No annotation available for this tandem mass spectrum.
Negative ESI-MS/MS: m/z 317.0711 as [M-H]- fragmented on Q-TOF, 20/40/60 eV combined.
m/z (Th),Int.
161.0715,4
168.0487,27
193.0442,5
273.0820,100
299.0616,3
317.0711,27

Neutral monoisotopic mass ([M-H]-): 317.0711 + 1.0073 = 318.0784 Da
Taking C14H14N4O3S from the 73 candidates at 10 ppm (-0.9 ppm error, RDBE 10).
Fragment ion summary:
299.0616 C14H11N4O2S-, loss of water (H2O)
273.0820 C13H13N4OS-, loss of carbon dioxide (CO2)
193.0442 C9H9N2OS-, loss of C5H4N2O2
Output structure O=C(O)C1CCCCN1C(=O)c1csc(-c2ncccn2)n1, formula C14H14N4O3S.
Record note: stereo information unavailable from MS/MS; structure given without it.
